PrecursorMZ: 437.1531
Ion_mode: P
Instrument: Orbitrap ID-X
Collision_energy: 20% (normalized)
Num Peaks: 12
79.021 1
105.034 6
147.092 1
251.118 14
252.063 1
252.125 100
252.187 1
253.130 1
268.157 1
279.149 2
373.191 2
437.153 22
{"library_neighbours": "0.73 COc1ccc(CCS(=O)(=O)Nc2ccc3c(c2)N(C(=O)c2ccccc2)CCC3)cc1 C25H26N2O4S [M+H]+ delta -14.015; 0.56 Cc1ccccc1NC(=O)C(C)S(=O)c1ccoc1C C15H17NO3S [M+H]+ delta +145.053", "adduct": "[M+H]+", "candidate_formulas": "C24H24N2O4S (+0.3 ppm), C24H22ClFN4O (-1.8 ppm), C17H21F5N6S (-2.4 ppm), C18H26ClF5O4 (+4.2 ppm), C14H26Cl2N10S (+4.3 ppm); 122 CHNOPSFCl formulas within 5 ppm", "formula": "C24H24N2O4S", "fragments": "251.118 C16H15N2O+; 105.034 C7H5O+", "groups": "amide, aniline nitrogen, sulfonamide, benzene ring", "smiles": "O=C(c1ccccc1)N1CCCc2cc(NS(=O)(=O)CCOc3ccccc3)ccc21"}
